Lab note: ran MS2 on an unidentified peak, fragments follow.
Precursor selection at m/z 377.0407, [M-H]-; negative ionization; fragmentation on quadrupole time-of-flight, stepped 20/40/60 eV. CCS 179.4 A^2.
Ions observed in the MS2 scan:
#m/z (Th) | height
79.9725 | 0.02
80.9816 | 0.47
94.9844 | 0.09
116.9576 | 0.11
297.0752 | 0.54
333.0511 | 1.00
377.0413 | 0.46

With [M-H]- as the ion type, we get M = 377.0407 + 1.0073 = 378.0480.
formula_candidates=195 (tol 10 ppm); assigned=C14H19ClN2O4S2; error=+1.3 ppm; rdbe=6
Explained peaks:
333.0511 C13H18ClN2O2S2-, loss of carbon dioxide (CO2)
297.0752 C13H17N2O2S2-, loss of CHClO2
116.9576 C4H2ClS-, loss of C10H16N2O4S
80.9816 C4HS-, loss of C10H17ClN2O4S
Substructure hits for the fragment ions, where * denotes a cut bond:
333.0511 *C(C1CC1)N1CCCN(S(=O)(=O)c2ccc(Cl)s2)CC1
297.0752 *c1ccc(S(=O)(=O)N2CCCN(C(*)C3CC3)CC2)s1
116.9576 *c1ccc(Cl)s1
80.9816 *c1ccc(*)s1
Structure: O=C(O)C(C1CC1)N1CCCN(S(=O)(=O)c2ccc(Cl)s2)CC1 (C14H19ClN2O4S2).
